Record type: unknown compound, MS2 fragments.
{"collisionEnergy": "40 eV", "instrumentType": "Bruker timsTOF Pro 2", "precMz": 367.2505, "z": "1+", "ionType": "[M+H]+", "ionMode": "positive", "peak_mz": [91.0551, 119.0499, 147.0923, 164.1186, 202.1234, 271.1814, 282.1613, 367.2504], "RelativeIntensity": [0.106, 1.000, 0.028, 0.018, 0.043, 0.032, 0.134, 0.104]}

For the [M+H]+ case the neutral comes to 367.2505 - 1.0073 = 366.2432 Da.
Against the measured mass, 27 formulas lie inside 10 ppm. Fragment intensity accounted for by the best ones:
C19H31FN4O2 +0.3 ppm, 80%
C20H35N2O2P -1.1 ppm, 86%
C14H32ClFN8 +2.7 ppm, 89%
C22H30N4O +3.4 ppm, 92%
C19H34N4OS -5.8 ppm, 80%
Selected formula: C22H30N4O (error +3.4 ppm, RDBE 10).
Fragments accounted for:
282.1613 C17H20N3O+, loss of piperidine (C5H11N)
271.1814 C17H23N2O+, loss of C5H8N2
202.1234 C13H16NO+, loss of C9H15N3
119.0499 C8H7O+, loss of C14H24N4
91.0551 C7H7+, loss of C15H24N4O; benzyl/tropylium
Spectrum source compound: Cn1nccc1C1CCCN(Cc2cccc(C(=O)N3CCCCC3)c2)C1, C22H30N4O.
